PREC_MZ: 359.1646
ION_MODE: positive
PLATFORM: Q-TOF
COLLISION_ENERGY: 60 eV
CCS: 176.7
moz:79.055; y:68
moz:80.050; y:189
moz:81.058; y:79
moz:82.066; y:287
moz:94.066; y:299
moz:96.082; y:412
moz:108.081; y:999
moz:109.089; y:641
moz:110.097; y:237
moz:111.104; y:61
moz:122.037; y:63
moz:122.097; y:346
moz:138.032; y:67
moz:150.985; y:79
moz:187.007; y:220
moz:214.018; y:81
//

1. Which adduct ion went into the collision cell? [M+H]+
2. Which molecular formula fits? C16H26N2O5S
3. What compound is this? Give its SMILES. CNCCC1CCN(S(=O)(=O)c2c(C)oc(C)c2C(=O)OC)CC1
4. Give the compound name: methyl 2,5-dimethyl-4-({4-[2-(methylamino)ethyl]piperidin-1-yl}sulfonyl)furan-3-carboxylate
